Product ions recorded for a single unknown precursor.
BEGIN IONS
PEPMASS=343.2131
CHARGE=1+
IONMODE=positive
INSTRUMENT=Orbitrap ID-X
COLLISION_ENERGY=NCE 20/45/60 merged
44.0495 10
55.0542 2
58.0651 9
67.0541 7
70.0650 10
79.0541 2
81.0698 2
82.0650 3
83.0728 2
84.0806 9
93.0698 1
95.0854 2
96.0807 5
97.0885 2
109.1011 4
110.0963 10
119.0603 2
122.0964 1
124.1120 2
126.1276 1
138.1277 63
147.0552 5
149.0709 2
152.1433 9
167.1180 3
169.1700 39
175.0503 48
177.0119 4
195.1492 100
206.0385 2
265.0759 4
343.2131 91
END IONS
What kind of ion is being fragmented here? [M+H]+
Top-ranked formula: C19H26N4O2
Structure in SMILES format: C1CN(C(=O)Nc2cccc3oc(C)nc23)CC2(C1)CCN(C)CC2
